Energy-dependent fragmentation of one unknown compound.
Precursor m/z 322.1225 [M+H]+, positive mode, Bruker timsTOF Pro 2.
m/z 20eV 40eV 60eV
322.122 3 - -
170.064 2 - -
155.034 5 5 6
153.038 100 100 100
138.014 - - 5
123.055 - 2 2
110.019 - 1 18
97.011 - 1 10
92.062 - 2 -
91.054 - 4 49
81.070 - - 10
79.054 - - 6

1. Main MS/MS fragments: 153.038 C8H9OS+; 110.019 C6H6S+
2. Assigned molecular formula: C15H19N3O3S
3. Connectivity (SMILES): CCc1cc(C(=O)NC2(c3ncon3)CCOCC2)sc1C
